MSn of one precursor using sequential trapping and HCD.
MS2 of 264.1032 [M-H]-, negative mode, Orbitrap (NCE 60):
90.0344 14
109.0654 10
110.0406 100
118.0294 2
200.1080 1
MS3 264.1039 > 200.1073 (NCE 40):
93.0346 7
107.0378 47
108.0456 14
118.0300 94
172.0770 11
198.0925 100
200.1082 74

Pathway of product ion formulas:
C14H15FNO3- -(CHFO2)-> C13H14NO-
- Predicted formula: C14H16FNO3
- Translate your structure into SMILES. O=C(O)C1CCCCC1C(=O)Nc1ccccc1F
- Name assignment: 2-[(2-fluorophenyl)carbamoyl]cyclohexane-1-carboxylic acid
